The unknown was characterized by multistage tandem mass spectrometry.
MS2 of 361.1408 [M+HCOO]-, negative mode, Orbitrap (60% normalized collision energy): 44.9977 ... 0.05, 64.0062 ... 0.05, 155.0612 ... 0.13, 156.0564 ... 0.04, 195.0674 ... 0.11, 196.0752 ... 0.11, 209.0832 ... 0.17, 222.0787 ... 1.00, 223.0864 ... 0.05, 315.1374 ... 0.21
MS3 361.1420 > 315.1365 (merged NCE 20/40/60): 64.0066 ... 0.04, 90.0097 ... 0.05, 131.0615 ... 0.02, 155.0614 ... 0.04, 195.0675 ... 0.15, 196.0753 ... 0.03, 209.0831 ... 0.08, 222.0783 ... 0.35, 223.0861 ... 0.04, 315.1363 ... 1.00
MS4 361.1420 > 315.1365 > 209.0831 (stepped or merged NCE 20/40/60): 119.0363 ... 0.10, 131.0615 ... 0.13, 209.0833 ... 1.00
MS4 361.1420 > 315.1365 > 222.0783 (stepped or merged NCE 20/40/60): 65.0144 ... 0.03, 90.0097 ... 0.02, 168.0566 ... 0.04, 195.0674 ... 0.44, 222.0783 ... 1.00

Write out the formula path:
C19H17N6O2- -(CH2O2)-> C18H15N6- -(C6H6N2)-> C12H9N4-
C19H17N6O2- -(CH2O2)-> C18H15N6- -(C6H7N)-> C12H8N5-
- MolecularFormula: C18H16N6
- Structural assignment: Cc1cccc(-n2ncc3c(NCc4cccnc4)ncnc32)c1
